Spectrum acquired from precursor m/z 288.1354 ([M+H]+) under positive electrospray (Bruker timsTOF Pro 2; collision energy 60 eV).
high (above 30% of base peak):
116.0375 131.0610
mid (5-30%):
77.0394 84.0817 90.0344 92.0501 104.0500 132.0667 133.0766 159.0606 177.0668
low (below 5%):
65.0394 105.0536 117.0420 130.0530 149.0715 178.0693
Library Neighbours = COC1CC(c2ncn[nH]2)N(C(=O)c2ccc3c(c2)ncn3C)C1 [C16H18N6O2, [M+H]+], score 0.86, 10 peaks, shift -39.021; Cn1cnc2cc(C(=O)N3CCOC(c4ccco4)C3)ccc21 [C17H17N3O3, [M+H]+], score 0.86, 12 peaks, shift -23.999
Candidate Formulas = C15H17N3O3 (+3.9 ppm), C9H19F2N3O5 (-4.0 ppm), C10H23FNO5P (-5.8 ppm); 27 CHNOPSFCl formulas within 10 ppm
Formula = C15H17N3O3
Fragments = 177.0668 C9H9N2O2+; 131.0610 C8H7N2+; 116.0375 C7H4N2+
Smiles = Cn1cnc2cc(C(=O)OCC(=O)N3CCCC3)ccc21
